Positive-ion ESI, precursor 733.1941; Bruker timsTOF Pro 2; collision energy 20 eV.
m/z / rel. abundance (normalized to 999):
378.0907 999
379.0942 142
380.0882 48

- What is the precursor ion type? [2M+Na]+
- Molecule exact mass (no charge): 355.1009
- Top-ranked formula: C17H22ClNO3S
